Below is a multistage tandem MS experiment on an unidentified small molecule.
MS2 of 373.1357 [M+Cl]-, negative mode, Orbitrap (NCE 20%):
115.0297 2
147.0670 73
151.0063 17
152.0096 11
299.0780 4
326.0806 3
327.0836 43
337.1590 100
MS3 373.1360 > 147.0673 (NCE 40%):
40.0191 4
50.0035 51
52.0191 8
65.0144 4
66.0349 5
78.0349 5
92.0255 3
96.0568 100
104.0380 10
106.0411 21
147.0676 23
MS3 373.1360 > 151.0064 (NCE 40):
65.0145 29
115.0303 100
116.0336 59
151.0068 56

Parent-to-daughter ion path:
C15H20ClF2N6O- -(C8H13ClF2N2O)-> C7H7N4-
1. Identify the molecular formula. C15H20F2N6O
2. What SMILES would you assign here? Cc1cc2nccc(NC(=O)NC3CCN(CC(F)F)CC3)n2n1
